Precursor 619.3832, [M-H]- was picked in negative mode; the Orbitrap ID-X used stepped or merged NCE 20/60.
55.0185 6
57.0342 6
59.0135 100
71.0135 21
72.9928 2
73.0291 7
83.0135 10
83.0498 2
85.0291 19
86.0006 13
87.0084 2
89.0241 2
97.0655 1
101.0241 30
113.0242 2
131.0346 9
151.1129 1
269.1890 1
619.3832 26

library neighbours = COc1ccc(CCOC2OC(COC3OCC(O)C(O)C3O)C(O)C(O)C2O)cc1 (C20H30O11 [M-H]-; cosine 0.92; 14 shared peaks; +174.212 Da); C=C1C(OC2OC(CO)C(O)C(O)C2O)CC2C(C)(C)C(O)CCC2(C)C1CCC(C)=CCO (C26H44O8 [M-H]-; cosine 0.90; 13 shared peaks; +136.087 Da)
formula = C35H56O9
fragments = 101.0241 C4H5O3-; 71.0135 C3H3O2-; 59.0135 C2H3O2-
class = Steroidal glycosides
smiles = CC(=CCCC(C)C1CC(O)C2(C)C3CCC4C(C)(C)C(OC5OCC(O)C(O)C5O)CCC45CC35CC(O)C12C)C(=O)O
